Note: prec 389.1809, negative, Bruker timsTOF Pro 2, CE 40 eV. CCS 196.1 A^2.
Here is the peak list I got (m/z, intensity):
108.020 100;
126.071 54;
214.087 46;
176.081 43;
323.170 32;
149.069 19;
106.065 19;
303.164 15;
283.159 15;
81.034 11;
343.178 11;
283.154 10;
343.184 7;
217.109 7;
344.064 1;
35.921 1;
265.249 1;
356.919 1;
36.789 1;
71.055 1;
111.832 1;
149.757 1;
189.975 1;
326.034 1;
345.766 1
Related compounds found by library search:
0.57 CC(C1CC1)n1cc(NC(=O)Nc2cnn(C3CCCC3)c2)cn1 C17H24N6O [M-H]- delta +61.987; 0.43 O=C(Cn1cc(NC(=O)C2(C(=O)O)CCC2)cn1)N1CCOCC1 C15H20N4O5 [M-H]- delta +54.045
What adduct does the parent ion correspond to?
[M+HCOO]-
Which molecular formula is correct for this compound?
C16H23F3N4O
Fragment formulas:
176.081 C9H10N3O-, 126.071 C7H9FN-, 108.020 C4H2N3O-
Proposed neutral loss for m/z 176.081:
C8H14F3NO2
Substructures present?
urea; pyrrolidine; pyrazole; trifluoromethyl
Elucidated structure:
CC(C1CC1)n1cc(NC(=O)N2CCC(C(F)(F)F)C2(C)C)cn1
